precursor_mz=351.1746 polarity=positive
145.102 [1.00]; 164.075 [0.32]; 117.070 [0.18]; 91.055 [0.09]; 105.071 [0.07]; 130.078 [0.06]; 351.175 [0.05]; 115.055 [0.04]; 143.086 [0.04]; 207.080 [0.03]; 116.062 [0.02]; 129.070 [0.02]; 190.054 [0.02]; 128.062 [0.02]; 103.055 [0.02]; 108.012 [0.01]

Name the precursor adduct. [M+H]+
Possible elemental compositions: C15H24F6O2 (-2.1 ppm), C18H26N2O3S (+2.6 ppm), C12H27N6O2PS (+5.5 ppm), C10H23ClN10O2 (-5.9 ppm), C23H26OS (-8.9 ppm); 53 CHNOPSFCl formulas within 10 ppm
Candidate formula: C18H26N2O3S
Give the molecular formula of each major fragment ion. 164.075 C6H14NO2S+, 145.102 C11H13+, 143.086 C11H11+, 130.078 C10H10+, 117.070 C9H9+, 115.055 C9H7+, 105.071 C8H9+, 91.055 C7H7+
Annotated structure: CC1C(C)S(=O)(=O)CCN1C(=O)NC1CCCCc2ccccc21
MS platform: Bruker timsTOF Pro 2
CE: 20/40/60 eV combined
CCS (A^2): 183.4
